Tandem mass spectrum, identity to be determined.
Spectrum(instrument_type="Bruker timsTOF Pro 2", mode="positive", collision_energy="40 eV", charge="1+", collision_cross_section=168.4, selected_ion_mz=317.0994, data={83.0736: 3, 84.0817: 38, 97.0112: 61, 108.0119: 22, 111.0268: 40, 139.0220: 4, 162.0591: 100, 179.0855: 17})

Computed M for [M+H]+: 317.0994 - 1.0073 = 316.0921
Searched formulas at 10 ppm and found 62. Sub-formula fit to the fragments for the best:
C13H20N2O3S2 +1.9 ppm, 100%
C10H13FN6O5 -3.2 ppm, 100%
C8H12F4N6O3 +4.5 ppm, 100%
In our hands C13H20N2O3S2 and C10H13FN6O5 covered the product ions equally; we went with C13H20N2O3S2 (+1.9 ppm, RDBE 5).
Main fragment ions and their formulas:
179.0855 C6H15N2O2S+, loss of C7H6OS
162.0591 C6H12NO2S+, loss of C7H9NOS
139.0220 C7H7OS+, loss of C6H14N2O2S
111.0268 C6H7S+, loss of C7H14N2O3S
108.0119 C2H6NO2S+, loss of C11H15NOS
97.0112 C5H5S+, loss of C8H16N2O3S
84.0817 C5H10N+, loss of C8H11NO3S2
The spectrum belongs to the C13H20N2O3S2 compound CS(=O)(=O)N1CCCC1CNC(=O)CCc1ccsc1.
